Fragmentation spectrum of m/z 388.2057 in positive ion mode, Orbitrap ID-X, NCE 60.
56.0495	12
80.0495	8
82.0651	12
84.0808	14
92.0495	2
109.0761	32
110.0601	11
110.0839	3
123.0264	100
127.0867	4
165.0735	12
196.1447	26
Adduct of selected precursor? [M+H]+
Neutral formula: C21H29N3O2S
Assign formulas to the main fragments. 196.1447 C10H18N3O+, 123.0264 C7H7S+, 109.0761 C6H9N2+
Any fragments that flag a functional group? 84.0808 = tetrahydropyridinium (piperidine type)
Structure, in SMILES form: CC(C)Sc1ccc(CC(=O)N2CCC(c3nnc(C(C)C)o3)CC2)cc1
